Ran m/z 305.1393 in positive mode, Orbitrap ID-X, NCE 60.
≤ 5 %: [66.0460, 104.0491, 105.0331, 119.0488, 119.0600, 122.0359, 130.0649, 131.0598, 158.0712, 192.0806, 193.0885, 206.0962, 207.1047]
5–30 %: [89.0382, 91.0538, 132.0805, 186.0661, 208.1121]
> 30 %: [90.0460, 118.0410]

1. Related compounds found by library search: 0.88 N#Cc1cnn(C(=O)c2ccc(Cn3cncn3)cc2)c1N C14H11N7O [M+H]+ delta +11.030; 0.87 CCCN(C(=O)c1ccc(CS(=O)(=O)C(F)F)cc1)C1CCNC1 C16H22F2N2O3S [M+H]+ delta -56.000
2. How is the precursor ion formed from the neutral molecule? [M+H]+
3. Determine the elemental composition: C18H16N4O
4. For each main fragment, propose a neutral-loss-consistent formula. 208.1121 C15H14N+, 186.0661 C10H8N3O+, 132.0805 C9H10N+, 119.0488 C8H7O+, 105.0331 C7H5O+, 91.0538 C7H7+, 90.0460 C7H6+, 89.0382 C7H5+
5. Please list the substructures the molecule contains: amide; benzene ring
6. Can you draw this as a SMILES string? c1cccc2c1N(C(=O)c1ccc(Cn3cncn3)cc1)CC2
7. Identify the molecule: 1-{4-[(1H-1,2,4-TRIAZOL-1-YL)METHYL]BENZOYL}-2,3-DIHYDRO-1H-INDOLE
